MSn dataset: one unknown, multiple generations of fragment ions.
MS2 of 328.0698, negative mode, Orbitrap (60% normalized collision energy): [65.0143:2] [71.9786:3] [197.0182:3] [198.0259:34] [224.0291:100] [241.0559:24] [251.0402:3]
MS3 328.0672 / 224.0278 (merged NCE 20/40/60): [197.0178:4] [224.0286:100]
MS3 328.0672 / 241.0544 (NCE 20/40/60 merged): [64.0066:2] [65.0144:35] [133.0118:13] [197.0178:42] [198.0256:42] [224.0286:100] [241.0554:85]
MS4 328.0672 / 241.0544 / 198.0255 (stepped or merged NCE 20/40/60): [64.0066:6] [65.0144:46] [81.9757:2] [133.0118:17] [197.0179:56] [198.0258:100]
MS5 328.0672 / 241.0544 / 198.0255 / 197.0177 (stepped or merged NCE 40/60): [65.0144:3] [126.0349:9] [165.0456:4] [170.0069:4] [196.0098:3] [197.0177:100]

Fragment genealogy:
C15H14N5S2-, minus C3H8N2S gives C12H6N3S-
C15H14N5S2-, minus C3H5NS gives C12H9N4S-, minus CH3N2 gives C11H6N2S-, minus H gives C11H5N2S-
1. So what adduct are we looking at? [M-H]-
2. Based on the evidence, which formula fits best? C15H15N5S2
3. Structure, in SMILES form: CCNC(=S)NNc1ncnc2scc(-c3ccccc3)c12
